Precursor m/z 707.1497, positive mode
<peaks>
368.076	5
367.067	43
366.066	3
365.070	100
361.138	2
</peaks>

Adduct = [2M+Na]+
Formula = C15H19ClN2O3S
Precursor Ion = C30H38Cl2N4NaO6S2+
Instrument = Bruker timsTOF Pro 2
Collision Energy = 20 eV
Ccs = 243.3
